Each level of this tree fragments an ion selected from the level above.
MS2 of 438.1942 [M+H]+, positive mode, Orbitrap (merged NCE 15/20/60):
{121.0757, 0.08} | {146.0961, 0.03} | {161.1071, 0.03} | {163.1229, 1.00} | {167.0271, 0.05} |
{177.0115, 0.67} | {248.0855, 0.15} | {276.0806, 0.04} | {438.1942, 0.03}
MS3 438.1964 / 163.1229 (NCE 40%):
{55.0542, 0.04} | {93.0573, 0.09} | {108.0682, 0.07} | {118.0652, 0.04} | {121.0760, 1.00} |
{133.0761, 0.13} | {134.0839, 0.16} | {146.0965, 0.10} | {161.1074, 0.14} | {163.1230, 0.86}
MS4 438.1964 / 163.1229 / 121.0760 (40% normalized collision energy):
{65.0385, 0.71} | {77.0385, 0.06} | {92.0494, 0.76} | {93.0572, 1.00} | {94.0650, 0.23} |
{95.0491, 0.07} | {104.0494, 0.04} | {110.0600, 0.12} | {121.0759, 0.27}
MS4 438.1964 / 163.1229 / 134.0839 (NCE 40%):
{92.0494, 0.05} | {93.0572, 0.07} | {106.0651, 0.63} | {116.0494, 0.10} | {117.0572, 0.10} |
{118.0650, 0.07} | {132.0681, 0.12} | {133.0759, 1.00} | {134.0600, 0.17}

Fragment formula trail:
C23H28N5O2S+, minus C13H13N3O2S gives C10H15N2+, minus C3H6 gives C7H9N2+
C23H28N5O2S+, minus C13H13N3O2S gives C10H15N2+, minus C2H5 gives C8H10N2+
Question: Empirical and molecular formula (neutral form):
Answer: C23H27N5O2S
Question: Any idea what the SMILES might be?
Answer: N(C(=O)c1cnc2snc(C)c2c1)C(CCC)C(=O)Nc1cccc(N2CCCC2)c1
